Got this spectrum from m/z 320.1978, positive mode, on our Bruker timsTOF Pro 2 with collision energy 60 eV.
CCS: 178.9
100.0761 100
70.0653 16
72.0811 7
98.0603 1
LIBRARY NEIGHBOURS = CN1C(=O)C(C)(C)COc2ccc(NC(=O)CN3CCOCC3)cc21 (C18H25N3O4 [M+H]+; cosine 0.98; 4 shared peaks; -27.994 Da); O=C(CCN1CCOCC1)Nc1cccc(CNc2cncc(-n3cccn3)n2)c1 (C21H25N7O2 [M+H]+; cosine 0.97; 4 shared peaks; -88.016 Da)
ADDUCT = [M+H]+
FORMULA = C17H25N3O3
FRAGMENTS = 100.0761 C5H10NO+; 72.0811 C4H10N+; 70.0653 C4H8N+
SMILES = CCN(CC)C(=O)c1cccc(NC(=O)CN2CCOCC2)c1
NAME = N,N-diethyl-3-[2-(morpholin-4-yl)acetamido]benzamide
